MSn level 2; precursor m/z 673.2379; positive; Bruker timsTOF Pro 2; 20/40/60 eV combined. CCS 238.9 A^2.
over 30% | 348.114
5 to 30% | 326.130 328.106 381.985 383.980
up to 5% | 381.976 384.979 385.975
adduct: [2M+Na]+
neutral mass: 325.1238
formula: C15H17F2N3O3
rdbe: 8
